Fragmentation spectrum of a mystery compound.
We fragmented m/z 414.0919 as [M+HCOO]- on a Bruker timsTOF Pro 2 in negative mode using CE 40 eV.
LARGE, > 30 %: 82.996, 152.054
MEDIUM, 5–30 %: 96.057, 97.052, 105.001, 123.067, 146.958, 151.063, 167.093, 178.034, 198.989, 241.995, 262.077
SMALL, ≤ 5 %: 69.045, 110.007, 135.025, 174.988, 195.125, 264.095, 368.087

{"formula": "C14H19N5O3S2", "smiles": "CCn1ncnc1CNC(=O)NC1CC(C)S(=O)(=O)c2sccc21"}
